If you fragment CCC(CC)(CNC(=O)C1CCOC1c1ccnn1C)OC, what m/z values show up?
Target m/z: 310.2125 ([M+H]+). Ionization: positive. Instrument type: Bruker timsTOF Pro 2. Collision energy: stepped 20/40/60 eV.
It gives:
	69.033 : 4% <C4H5O+>
	83.061 : 4% <C4H7N2+>
	94.066 : 5% <C6H8N+>
	95.061 : 8% <C5H7N2+>
	100.112 : 7% <C6H14N+>
	109.040 : 4% <C5H5N2O+>
	121.076 : 5% <C7H9N2+>
	122.084 : 8% <C7H10N2+>
	123.092 : 12% <C7H11N2+>
	135.092 : 14% <C8H11N2+>
	153.103 : 100% <C8H13N2O+>
	179.082 : 6% <C9H11N2O2+>
	196.134 : 11% <C11H18NO2+>
	260.176 : 4% <C15H22N3O+>
	278.187 : 49% <C15H24N3O2+>
	310.213 : 4% <C16H28N3O3+>
